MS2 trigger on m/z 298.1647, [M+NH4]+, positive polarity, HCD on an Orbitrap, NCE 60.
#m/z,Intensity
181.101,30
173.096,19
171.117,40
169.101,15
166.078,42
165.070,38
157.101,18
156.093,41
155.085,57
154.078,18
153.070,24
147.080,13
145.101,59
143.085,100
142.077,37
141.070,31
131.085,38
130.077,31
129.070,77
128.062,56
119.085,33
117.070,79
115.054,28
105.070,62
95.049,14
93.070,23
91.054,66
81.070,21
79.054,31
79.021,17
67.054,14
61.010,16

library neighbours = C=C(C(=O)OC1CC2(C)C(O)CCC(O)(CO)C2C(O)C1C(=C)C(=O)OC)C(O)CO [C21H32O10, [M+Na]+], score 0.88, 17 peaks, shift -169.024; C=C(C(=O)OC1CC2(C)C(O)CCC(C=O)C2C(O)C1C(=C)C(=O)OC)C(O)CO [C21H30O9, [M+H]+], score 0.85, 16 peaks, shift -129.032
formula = C15H20O5
class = Lipids and lipid-like molecules > Prenol lipids > Terpene lactones
np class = Terpenoids > Sesquiterpenoids
groups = lactone, aldehyde, alcohol
smiles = CC12CC(O)C3C(=C)C(=O)OC3C1C(C=O)CCC2O
reported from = Centaurea zuccariniana
